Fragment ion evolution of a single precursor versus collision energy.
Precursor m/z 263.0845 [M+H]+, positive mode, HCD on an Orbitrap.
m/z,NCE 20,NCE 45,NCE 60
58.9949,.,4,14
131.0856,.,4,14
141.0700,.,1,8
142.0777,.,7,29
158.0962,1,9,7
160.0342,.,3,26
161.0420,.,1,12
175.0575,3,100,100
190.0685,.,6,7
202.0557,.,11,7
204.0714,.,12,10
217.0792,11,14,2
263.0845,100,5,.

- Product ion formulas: 217.0792 C12H13N2S+; 204.0714 C11H12N2S+; 202.0557 C11H10N2S+
- Suggest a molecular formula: C13H14N2O2S
- Annotated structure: Cc1ccc(-c2nc(N)sc2CC(=O)O)cc1C
